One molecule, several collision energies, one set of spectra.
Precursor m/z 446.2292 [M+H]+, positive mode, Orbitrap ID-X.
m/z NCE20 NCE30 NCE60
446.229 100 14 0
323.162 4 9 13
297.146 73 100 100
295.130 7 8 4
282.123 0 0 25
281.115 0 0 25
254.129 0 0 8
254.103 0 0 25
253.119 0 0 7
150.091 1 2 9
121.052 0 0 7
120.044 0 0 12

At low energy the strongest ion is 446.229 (C24H28N7O2+), but at high energy 297.146 (C15H17N6O+) outgrows it.
Fragments: 323.162 C17H19N6O+; 297.146 C15H17N6O+; 281.115 C14H13N6O+; 254.103 C13H12N5O+; 120.044 C7H6NO+
Formula: C24H27N7O2
Smiles: COc1cccc(Nc2nc(N3CCN(c4ccccc4OC)CC3)nc3c2cnn3C)c1
